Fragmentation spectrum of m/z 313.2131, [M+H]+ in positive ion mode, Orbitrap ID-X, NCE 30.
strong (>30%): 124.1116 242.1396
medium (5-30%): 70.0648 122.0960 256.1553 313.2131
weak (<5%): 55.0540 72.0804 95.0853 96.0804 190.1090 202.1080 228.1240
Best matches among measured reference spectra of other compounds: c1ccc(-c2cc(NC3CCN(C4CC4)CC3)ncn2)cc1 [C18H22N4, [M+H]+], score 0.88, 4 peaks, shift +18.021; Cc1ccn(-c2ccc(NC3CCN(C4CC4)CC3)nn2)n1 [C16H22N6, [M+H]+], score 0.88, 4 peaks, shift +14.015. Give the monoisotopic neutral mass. 312.2062. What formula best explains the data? C17H24N6. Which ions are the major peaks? 256.1553 C14H18N5+, 242.1396 C13H16N5+, 124.1116 C8H14N+, 122.0960 C8H12N+, 70.0648 C4H8N+. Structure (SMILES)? Cc1cc(C)n(-c2ccc(NC3CCN(C4CC4)CC3)nn2)n1. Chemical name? N-(1-cyclopropylpiperidin-4-yl)-6-(3,5-dimethyl-1H-pyrazol-1-yl)pyridazin-3-amine.
